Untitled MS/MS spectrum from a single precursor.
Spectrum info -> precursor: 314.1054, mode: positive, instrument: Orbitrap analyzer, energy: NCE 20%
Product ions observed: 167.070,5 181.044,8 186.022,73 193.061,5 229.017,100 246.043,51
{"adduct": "[M+H]+", "formula": "C14H19NO5S", "smiles": "COC(=O)COc1ccc(S(=O)(=O)NC2CCCC2)cc1"}
